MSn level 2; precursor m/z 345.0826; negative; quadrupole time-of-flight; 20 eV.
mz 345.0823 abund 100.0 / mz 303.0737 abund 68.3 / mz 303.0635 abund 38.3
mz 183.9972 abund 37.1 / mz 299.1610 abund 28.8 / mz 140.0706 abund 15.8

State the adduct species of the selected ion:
[M-H]-
Formulas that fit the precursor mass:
C15H17ClF2N2O3 (+0.9 ppm), C10H21Cl2FN6S (-3.1 ppm), C10H18Cl2F2N6O (+3.3 ppm), C12H23FO6S2 (-6.2 ppm), C13H14ClF3N6 (-6.3 ppm); 99 CHNOPSFCl formulas within 10 ppm
Which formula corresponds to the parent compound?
C15H17ClF2N2O3
Formula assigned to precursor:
C15H16ClF2N2O3-
What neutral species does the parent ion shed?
C2H2O (ketene) to 303.0737
Rings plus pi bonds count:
7
Structure, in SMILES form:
O=C(NCc1cc(F)c(Cl)cc1F)C1(O)CCCN(C(C)=O)C1
What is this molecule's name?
1-acetyl-N-[(4-chloro-2,5-difluorophenyl)methyl]-3-hydroxypiperidine-3-carboxamide
